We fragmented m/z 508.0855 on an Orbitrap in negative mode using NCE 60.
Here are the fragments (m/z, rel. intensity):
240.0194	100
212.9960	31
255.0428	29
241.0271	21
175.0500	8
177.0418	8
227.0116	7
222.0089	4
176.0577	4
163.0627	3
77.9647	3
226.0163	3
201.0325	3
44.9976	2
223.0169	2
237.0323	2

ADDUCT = [M+HCOO]-
FORMULA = C20H21N3O6S2
GROUPS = lactam; methoxy; sulfonamide; benzene ring; indole
SMILES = COc1ccc(N2C(=O)CCS2(=O)=O)cc1S(=O)(=O)NCCc1c[nH]c2ccccc12
